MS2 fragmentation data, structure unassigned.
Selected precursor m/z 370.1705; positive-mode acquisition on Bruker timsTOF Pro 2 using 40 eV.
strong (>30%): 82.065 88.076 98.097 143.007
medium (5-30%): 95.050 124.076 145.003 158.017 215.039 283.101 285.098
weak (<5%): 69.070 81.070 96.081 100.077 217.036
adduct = [M+H]+
neutral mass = 369.1619
precursor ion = C18H26ClFN3O2+
fragments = 98.097 C6H12N+, 88.076 C4H10NO+, 82.065 C5H8N+
formula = C18H25ClFN3O2
rdbe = 7
groups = tertiary amine; urea; benzene ring; piperidine; morpholine; aryl fluoride; aryl chloride
smiles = CC1(N2CCOCC2)CCN(C(=O)NCc2ccc(Cl)cc2F)CC1
